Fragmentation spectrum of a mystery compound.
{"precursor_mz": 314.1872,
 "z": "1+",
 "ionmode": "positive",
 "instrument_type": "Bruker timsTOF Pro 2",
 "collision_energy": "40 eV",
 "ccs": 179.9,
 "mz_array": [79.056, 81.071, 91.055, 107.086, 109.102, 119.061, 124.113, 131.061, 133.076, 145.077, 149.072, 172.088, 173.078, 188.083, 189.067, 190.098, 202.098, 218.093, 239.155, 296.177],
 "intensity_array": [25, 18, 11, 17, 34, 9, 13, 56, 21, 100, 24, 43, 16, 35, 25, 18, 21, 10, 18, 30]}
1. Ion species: [M+H]+
2. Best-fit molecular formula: C18H23N3O2
3. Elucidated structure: c1cccc2nc(CO)n(CC(=O)NCCC3=CCCCC3)c12
